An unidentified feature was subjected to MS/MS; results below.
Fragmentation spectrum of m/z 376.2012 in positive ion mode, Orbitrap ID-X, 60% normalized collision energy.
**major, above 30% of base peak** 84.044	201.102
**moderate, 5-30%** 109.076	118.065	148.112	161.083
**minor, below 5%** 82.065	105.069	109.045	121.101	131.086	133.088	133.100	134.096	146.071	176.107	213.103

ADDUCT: [M+H]+
FORMULA: C23H25N3O2
SMILES: Cc1ccc(-c2nc(C)cc(OCC(=O)Nc3c(C)cc(C)cc3C)n2)cc1
